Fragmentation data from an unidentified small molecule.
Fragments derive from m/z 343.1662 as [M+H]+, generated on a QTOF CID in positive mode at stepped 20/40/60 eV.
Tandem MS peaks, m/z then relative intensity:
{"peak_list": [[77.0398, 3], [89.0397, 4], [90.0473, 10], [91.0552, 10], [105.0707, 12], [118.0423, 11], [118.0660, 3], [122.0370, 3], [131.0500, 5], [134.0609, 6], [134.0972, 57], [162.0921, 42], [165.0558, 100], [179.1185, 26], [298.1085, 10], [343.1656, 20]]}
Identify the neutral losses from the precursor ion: C2H7N (dimethylamine or ethylamine) to 298.1085. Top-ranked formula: C19H22N2O4. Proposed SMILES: COc1cc(C)cc(C(=O)NCc2ccc(C(=O)N(C)C)cc2)c1O.
